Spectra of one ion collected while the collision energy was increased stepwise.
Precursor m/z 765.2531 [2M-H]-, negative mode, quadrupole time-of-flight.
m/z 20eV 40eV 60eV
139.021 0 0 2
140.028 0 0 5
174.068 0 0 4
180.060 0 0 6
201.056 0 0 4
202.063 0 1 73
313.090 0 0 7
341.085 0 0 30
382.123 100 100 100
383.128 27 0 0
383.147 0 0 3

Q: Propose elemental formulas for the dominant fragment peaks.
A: 382.123 C20H20N3O3S-
Q: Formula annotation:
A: C20H21N3O3S
Q: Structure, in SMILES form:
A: C=CCn1c(SCc2cc(=O)oc3cc(O)c(CC)cc23)nnc1C1CC1
